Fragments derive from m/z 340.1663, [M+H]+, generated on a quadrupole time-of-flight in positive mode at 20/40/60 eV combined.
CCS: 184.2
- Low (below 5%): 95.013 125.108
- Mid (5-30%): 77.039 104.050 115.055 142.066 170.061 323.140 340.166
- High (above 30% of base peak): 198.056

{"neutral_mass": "339.1583", "precursor_ion": "C19H22N3O3+", "fragments": "198.056 C12H8NO2+, 170.061 C11H8NO+, 142.066 C10H8N+", "formula": "C19H21N3O3", "rdbe": "11", "groups": "amide; benzene ring; pyridine; piperidine", "smiles": "c1cccc(Oc2ccc(C(=O)N3CC(C(N)=O)CCC3C)cn2)c1", "name": "6-methyl-1-(6-phenoxypyridine-3-carbonyl)piperidine-3-carboxamide"}
